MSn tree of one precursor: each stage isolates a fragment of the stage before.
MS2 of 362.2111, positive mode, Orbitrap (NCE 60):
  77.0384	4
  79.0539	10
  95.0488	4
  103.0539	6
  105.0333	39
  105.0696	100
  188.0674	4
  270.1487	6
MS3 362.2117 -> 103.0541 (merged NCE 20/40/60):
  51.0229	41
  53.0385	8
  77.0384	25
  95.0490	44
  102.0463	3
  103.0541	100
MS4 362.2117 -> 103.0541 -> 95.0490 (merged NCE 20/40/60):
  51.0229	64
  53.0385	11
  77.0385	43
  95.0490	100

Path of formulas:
C24H28NO2+ -(C16H21NO2)-> C8H7+
ADDUCT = [M+H]+
FORMULA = C24H27NO2
SMILES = O=C(OC1C2CCC1C1CN(CCc3ccccc3)CC12)c1ccccc1
